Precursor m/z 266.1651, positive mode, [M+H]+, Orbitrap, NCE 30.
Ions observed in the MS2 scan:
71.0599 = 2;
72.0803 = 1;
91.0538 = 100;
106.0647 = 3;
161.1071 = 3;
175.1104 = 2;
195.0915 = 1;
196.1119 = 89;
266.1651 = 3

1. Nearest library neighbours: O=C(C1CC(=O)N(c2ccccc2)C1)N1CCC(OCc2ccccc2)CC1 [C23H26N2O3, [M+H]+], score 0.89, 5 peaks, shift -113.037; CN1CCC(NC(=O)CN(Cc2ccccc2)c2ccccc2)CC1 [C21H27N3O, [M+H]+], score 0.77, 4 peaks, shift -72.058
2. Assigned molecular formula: C17H19N3
3. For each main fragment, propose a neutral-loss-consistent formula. 196.1119 C14H14N+, 161.1071 C10H13N2+, 91.0538 C7H7+
4. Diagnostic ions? 91.0538 = benzyl/tropylium
5. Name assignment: antazoline
6. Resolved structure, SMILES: c1ccc(CN(CC2=NCCN2)c2ccccc2)cc1
